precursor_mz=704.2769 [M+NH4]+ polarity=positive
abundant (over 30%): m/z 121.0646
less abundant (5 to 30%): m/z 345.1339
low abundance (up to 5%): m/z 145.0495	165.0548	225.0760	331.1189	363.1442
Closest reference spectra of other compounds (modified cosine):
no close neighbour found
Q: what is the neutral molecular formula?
C31H42O17
Which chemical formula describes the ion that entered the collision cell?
C31H46NO17+
Major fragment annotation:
345.1339 C19H21O6+; 165.0548 C9H9O3+; 121.0646 C8H9O+
What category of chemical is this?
Lipids and lipid-like molecules > Prenol lipids > Terpene glycosides
Pathway, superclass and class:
Terpenoids > Monoterpenoids
Groups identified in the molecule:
ester, phenol, alcohol, methoxy, glycoside, benzene ring
Give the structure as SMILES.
CC=C1C(OC2OC(COC3OC(CO)C(O)C(O)C3O)C(O)C(O)C2O)OC=C(C(=O)OC)C1CC(=O)OCCc1ccc(O)cc1
Molecule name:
Excelside b
Reported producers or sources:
Fraxinus excelsior, Fraxinus angustifolia
Instrument:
Orbitrap ID-X
Energy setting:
NCE 20
